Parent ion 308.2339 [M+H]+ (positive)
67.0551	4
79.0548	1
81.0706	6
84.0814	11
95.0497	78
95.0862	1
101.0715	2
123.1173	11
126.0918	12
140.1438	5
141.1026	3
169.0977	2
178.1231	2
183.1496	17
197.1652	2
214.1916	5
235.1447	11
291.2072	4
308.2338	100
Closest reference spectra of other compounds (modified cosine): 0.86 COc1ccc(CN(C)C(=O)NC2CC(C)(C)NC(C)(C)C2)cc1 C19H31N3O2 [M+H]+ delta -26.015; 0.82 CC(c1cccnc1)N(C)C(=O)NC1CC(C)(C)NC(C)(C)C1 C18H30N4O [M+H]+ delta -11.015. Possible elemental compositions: C14H30FN3O3 (-1.6 ppm), C17H29N3O2 (+2.1 ppm), C14H33N3O2S (-8.9 ppm); 9 CHNOPSFCl formulas within 10 ppm. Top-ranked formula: C17H29N3O2. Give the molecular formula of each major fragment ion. 235.1447 C13H19N2O2+; 183.1496 C10H19N2O+; 140.1438 C9H18N+; 126.0918 C7H12NO+; 123.1173 C9H15+; 95.0497 C6H7O+; 84.0814 C5H10N+; 81.0706 C6H9+. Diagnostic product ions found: 84.0814 = tetrahydropyridinium (piperidine type). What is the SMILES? CC(c1ccco1)N(C)C(=O)NC1CC(C)(C)NC(C)(C)C1. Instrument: Bruker timsTOF Pro 2. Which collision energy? 20/40/60 eV combined. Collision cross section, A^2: 174.6.
